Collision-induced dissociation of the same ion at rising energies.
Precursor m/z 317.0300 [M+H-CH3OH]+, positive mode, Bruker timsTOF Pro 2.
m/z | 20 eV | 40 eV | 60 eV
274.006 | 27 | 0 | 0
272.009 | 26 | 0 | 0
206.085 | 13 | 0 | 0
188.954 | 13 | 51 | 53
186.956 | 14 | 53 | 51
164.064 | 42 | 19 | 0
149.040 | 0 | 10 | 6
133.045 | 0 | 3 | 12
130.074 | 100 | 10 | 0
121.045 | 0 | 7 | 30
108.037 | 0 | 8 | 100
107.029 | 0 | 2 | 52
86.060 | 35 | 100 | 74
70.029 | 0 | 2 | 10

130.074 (C5H10N2O2+) is most intense at low collision energy but is overtaken by 108.037 (C7H5F+) at high collision energy.
{"fragments": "272.009 C11H12BrFNO+, 206.085 C11H11FN2O+, 186.956 C7H5BrF+, 130.074 C5H10N2O2+, 108.037 C7H5F+, 107.029 C7H4F+, 86.060 C4H8NO+, 70.029 C3H4NO+", "formula": "C13H18BrFN2O3", "smiles": "N(CC(N)=O)(Cc1cc(Br)ccc1F)CC(OC)OC"}
